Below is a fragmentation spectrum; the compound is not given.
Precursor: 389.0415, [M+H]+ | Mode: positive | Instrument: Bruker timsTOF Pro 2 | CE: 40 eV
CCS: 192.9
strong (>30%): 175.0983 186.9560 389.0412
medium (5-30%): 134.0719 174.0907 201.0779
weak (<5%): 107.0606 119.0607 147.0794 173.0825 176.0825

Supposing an [M+H]+ ion, M works out to 389.0415 - 1.0073 = 388.0342 Da.
Allowing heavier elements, C17H14BrFN4O fits at +1.9 ppm (RDBE 12).
Main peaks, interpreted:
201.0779 C10H9N4O+, loss of C7H6BrF
186.9560 C7H5BrF+, loss of C10H10N4O
175.0983 C9H11N4+, loss of C8H4BrFO
Interpreted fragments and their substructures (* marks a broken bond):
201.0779 *C(=O)Nc1cccc(-c2n[nH]c(C)n2)c1
186.9560 *Cc1ccc(Br)c(F)c1
175.0983 *Nc1cccc(-c2n[nH]c(C)n2)c1
Here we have 2-(4-bromo-3-fluorophenyl)-N-[3-(5-methyl-1H-1,2,4-triazol-3-yl)phenyl]acetamide, C17H14BrFN4O, whose SMILES is Cc1nc(-c2cccc(NC(=O)Cc3ccc(Br)c(F)c3)c2)n[nH]1.
